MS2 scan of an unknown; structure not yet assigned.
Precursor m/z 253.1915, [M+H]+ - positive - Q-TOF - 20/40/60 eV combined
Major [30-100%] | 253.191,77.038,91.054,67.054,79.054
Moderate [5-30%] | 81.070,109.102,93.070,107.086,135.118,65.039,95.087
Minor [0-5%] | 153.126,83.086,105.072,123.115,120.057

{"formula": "C14H24N2O2", "rdbe": "4", "smiles": "O=C(NC1CC1)NC1CCC2(CCOCC2)CC1", "name": "3-cyclopropyl-1-{3-oxaspiro[5.5]undecan-9-yl}urea"}
